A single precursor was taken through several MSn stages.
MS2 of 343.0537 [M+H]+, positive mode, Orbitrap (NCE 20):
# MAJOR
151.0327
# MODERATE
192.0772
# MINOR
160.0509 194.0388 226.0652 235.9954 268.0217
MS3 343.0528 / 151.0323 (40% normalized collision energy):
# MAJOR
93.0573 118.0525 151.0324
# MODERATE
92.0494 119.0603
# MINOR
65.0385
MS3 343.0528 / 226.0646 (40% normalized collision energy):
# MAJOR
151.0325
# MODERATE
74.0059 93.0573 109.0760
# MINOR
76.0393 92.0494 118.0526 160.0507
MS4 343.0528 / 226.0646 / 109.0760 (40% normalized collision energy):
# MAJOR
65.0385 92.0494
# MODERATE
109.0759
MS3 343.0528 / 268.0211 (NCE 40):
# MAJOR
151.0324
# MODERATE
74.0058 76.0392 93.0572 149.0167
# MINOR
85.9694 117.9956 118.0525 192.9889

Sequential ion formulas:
C12H15N4O4S2+, minus C5H8N2O4S gives C7H7N2S+
C12H15N4O4S2+, minus C3H3NO2S gives C9H12N3O2S+, minus C3H3NO2S gives C6H9N2+
C12H15N4O4S2+, minus C2H5NO2 gives C10H10N3O2S2+
Q: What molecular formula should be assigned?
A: C12H14N4O4S2
Q: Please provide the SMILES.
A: COC(=O)N=C(S)Nc1ccccc1NC(S)=NC(=O)OC
Q: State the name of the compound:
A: dimethyl 4,4-o-phenylene-bis (3-thiophanate)
